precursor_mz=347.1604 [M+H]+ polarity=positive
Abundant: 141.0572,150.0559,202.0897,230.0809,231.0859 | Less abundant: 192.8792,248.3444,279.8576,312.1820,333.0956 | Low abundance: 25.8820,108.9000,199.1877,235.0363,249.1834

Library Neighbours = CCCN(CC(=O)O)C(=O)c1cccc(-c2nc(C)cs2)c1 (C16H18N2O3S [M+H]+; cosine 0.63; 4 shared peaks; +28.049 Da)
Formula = C18H22N2O5
Precursor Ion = C18H23N2O5+
Fragments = 230.0809 C13H12NO3+, 150.0559 C8H8NO2+, 141.0572 C10H7N+
Groups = ester, amide, methoxy, benzene ring
Smiles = COC(=O)C1CC(C(=O)Nc2ccc(OC)cc2C(=O)NC2CC2)C1
Name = methyl 3-{[2-(cyclopropylcarbamoyl)-4-methoxyphenyl]carbamoyl}cyclobutane-1-carboxylate
Instrument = Bruker timsTOF Pro 2
Collision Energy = 40 eV
Ccs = 264.0
